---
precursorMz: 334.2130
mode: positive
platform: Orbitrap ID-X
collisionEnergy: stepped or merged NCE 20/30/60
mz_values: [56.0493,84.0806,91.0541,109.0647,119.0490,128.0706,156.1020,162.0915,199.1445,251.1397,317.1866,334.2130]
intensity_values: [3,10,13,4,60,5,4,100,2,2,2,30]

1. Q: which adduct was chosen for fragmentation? [M+H]+
2. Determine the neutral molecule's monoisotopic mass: 333.2052
3. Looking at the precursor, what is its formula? C18H28N3O3+
4. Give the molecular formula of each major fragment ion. 162.0915 C10H12NO+, 119.0490 C8H7O+, 91.0541 C7H7+
5. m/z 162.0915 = C10H12NO+
6. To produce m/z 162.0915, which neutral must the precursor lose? C8H16N2O2
7. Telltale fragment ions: 84.0806 = tetrahydropyridinium (piperidine type)
8. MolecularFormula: C18H27N3O3
9. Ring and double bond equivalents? 7
10. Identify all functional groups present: amide; secondary amine; carbamate; benzene ring; piperidine
11. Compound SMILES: CCOC(=O)N1CCC(NCCNC(=O)c2ccccc2C)CC1
